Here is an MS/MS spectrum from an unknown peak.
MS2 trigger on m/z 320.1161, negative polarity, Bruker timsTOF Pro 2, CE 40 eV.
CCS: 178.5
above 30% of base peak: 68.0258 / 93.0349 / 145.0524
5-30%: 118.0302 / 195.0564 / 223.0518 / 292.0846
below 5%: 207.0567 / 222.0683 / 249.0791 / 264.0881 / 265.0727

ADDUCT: [M-H]-
FORMULA: C17H15N5O2
SMILES: O=C(NC1CCOc2ccccc21)c1ccnc(-n2cncn2)c1
